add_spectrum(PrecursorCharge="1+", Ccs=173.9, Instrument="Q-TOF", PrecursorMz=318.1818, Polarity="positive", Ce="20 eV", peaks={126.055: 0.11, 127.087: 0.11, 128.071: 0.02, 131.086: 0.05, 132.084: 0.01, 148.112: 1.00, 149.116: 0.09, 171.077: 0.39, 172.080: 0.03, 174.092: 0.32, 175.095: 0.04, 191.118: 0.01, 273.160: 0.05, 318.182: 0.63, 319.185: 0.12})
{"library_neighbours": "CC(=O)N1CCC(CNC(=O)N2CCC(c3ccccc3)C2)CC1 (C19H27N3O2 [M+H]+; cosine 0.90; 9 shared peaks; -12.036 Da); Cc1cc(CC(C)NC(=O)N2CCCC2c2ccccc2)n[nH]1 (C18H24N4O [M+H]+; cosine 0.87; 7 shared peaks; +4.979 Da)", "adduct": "[M+H]+", "neutral_mass": "317.1739", "formula": "C17H23N3O3", "fragments": "174.092 C11H12NO+; 171.077 C7H11N2O3+; 148.112 C10H14N+", "groups": "amide; urea; benzene ring", "name": "N-[(5-carbamoyloxolan-2-yl)methyl]-2,3,4,5-tetrahydro-1H-3-benzazepine-3-carboxamide", "smiles": "NC(=O)C1CCC(CNC(=O)N2CCc3ccccc3CC2)O1"}
